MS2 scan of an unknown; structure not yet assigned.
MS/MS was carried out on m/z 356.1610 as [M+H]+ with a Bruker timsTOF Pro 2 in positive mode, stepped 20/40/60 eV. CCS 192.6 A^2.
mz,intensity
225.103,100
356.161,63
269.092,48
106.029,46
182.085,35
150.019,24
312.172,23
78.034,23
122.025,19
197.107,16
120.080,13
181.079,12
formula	C19H21N3O4
smiles	Cc1ccc(CN2CCOCC2)cc1NC(=O)c1ccc(C(=O)O)nc1
